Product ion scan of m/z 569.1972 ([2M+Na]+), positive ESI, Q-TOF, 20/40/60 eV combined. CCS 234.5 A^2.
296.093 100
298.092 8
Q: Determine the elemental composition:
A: C12H19NO4S
